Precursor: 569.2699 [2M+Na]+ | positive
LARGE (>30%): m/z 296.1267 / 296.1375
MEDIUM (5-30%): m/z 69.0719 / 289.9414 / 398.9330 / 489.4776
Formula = C13H23NO3S
Precursor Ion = C26H46N2NaO6S2+
Groups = sulfonamide
Smiles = O=S(=O)(NC1CC1C1CCCCC1)C1CCOC1
Instrument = Bruker timsTOF Pro 2
Collision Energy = 20 eV
Ccs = 244.8
